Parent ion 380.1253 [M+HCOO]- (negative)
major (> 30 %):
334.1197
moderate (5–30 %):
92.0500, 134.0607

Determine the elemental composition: C19H17N3O3. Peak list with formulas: 334.1197 C19H16N3O3-; 134.0607 C8H8NO-; 92.0500 C6H6N-. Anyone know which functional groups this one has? amide, benzene ring, pyridine, furan. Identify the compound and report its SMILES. CC(=O)Nc1ccc(C(=O)NCc2cncc(-c3ccco3)c2)cc1. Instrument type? Orbitrap ID-X. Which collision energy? merged NCE 15/20/60.
